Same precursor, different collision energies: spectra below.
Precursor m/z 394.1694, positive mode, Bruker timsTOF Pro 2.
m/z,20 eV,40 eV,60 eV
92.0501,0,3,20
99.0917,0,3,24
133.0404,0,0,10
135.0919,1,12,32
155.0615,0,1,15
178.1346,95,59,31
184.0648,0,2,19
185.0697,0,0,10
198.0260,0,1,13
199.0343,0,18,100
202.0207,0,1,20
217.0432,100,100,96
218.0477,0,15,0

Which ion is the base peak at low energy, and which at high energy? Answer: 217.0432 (C11H9N2OS+) and 199.0343 (C11H7N2S+), respectively.
Q: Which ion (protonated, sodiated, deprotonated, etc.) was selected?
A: [M+H]+
Q: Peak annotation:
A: 217.0432 C11H9N2OS+; 199.0343 C11H7N2S+; 198.0260 C11H6N2S+; 178.1346 C10H16N3+; 135.0919 C8H11N2+; 133.0404 C7H5N2O+; 99.0917 C5H11N2+; 92.0501 C6H6N+
Q: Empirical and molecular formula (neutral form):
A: C21H23N5OS
Q: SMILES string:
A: Cc1ccc(-c2ncccc2NC(=O)N2CCN(Cc3ccccn3)CC2)s1
